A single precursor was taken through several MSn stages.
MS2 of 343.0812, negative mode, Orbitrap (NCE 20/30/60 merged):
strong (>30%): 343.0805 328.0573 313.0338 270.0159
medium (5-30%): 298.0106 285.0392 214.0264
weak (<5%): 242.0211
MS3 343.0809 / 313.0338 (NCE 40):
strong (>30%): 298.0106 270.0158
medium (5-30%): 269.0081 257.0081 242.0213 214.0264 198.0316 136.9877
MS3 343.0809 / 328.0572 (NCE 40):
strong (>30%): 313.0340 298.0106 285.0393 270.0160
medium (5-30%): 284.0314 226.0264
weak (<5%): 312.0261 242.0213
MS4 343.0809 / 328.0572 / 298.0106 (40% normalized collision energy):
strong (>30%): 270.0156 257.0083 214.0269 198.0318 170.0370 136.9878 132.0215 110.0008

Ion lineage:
C18H15O7-, minus C2H6 gives C16H9O7-
C18H15O7-, minus CH3 gives C17H12O7-, minus C2H6 gives C15H6O7-
{"adduct": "[M-H]-", "formula": "C18H16O7", "smiles": "COc1ccc(-c2cc(=O)c3c(O)c(OC)c(OC)cc3o2)cc1O", "name": "Eupatorin", "reported_from": "Salvia plebeia, Orthosiphon grandiflorus and others"}
